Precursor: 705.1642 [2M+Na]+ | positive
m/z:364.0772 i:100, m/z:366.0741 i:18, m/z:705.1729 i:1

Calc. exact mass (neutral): 341.0868. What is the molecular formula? C14H19N3O3S2. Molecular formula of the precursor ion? C28H38N6NaO6S4+. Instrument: Bruker timsTOF Pro 2. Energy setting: stepped 20/40/60 eV. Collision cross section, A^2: 237.6.
